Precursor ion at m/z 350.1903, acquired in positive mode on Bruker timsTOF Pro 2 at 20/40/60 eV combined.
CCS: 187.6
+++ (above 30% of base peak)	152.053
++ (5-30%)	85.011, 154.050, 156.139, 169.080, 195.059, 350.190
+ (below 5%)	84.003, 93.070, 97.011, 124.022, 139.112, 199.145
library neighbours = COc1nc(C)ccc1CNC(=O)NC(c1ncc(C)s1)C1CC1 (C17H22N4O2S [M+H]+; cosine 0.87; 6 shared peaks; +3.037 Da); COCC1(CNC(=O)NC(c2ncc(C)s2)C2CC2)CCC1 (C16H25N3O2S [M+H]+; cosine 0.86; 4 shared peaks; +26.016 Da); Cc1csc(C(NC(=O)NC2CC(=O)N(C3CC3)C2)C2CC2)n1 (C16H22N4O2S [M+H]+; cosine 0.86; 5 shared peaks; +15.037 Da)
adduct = [M+H]+
formula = C18H27N3O2S
precursor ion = C18H28N3O2S+
fragments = 195.059 C9H11N2OS+, 169.080 C8H13N2S+, 156.139 C9H18NO+, 152.053 C8H10NS+
smiles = CC(NC(=O)NC1C2CCCOC2C1(C)C)c1csc(C2CC2)n1
name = 1-[1-(2-cyclopropyl-1,3-thiazol-4-yl)ethyl]-3-{8,8-dimethyl-2-oxabicyclo[4.2.0]octan-7-yl}urea
